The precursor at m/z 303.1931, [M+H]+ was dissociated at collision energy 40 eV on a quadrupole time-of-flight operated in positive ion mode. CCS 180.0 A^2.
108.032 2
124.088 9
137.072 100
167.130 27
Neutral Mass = 302.1855
Formula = C15H22N6O
Fragments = 167.130 C8H15N4+, 137.072 C7H9N2O+, 124.088 C6H10N3+
Smiles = CCCc1cc(C(=O)N2CCn3c(nnc3C(C)C)C2)[nH]n1
Name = 5-[3-(propan-2-yl)-5H,6H,7H,8H-[1,2,4]triazolo[4,3-a]pyrazine-7-carbonyl]-3-propyl-1H-pyrazole
